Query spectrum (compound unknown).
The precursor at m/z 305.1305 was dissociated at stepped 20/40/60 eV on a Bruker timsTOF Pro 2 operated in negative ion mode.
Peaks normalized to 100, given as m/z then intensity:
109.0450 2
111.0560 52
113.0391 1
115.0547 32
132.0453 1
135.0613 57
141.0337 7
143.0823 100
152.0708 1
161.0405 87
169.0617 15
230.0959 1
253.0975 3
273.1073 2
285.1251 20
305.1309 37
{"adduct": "[M-H]-", "formula": "C16H19FN2O3", "smiles": "COC1CC(C(N)=O)N(C(=O)CC=Cc2ccccc2F)C1", "name": "(2S,4S)-1-[4-(2-fluorophenyl)but-3-enoyl]-4-methoxypyrrolidine-2-carboxamide"}
